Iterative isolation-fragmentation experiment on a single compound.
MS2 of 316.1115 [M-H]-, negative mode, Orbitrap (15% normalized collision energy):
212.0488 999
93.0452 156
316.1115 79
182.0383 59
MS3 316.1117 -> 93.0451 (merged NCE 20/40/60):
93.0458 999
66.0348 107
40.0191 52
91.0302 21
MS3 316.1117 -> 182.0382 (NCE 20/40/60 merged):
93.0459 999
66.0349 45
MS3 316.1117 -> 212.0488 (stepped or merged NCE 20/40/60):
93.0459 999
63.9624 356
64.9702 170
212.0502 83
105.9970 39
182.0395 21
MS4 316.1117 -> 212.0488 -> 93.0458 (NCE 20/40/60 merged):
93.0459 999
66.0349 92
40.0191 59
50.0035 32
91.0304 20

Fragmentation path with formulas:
C16H18N3O2S- -(C11H13NO2S)-> C5H5N2-
C16H18N3O2S- -(C9H10O)-> C7H8N3OS-
C16H18N3O2S- -(C8H8)-> C8H10N3O2S- -(C3H5NO2S)-> C5H5N2-
- What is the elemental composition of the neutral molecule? C16H19N3O2S
- Canonical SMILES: O=S(=O)(CCc1ccccc1)NC1CN(c2ccccn2)C1
